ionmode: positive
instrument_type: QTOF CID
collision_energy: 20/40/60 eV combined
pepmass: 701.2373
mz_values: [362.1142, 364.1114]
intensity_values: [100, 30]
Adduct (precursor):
[2M+Na]+
What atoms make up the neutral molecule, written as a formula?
C17H22ClNO4
